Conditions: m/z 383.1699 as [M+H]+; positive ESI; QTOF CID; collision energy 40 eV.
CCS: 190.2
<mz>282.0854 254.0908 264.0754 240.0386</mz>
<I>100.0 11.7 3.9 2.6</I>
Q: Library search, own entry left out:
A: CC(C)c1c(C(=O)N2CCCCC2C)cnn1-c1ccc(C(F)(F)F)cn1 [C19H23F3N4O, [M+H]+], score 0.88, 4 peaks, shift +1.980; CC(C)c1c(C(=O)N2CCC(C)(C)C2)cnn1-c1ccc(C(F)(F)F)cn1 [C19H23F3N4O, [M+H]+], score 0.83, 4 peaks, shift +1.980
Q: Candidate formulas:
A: C9H23F4N8O2P (+2.2 ppm), C18H21F3N4O2 (+2.5 ppm), C23H21F3N2 (-8.0 ppm), C12H26ClF3N4O4 (+8.3 ppm), C12H26F4N4O3S (-9.3 ppm); 97 CHNOPSFCl formulas within 10 ppm
Q: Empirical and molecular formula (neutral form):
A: C18H21F3N4O2
Q: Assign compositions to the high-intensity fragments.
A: 282.0854 C13H11F3N3O+; 264.0754 C13H9F3N3+; 254.0908 C12H11F3N3+
Q: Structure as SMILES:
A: CC(C)c1c(C(=O)N2CCC(O)CC2)cnn1-c1ccc(C(F)(F)F)cn1
Q: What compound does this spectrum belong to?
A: 1-[5-(propan-2-yl)-1-[5-(trifluoromethyl)pyridin-2-yl]-1H-pyrazole-4-carbonyl]piperidin-4-ol
